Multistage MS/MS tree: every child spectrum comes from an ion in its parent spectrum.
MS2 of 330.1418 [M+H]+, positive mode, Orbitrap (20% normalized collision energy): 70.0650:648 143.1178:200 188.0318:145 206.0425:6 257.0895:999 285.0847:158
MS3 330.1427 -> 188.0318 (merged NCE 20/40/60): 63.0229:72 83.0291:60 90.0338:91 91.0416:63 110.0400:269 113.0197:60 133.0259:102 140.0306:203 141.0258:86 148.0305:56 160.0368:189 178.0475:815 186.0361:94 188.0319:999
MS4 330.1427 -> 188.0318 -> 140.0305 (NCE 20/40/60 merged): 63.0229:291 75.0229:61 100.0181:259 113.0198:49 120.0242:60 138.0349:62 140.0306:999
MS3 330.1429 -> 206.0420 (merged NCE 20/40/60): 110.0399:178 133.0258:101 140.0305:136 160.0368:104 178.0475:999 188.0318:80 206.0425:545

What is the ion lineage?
C15H19F3N3O2+ -(C7H14N2O)-> C8H5F3NO+ -(CHFO)-> C7H4F2N+
What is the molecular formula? C15H18F3N3O2. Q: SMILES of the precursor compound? CN(C)C(=O)C1CCCN1C(=O)Cc1cccc(C(F)(F)F)n1.
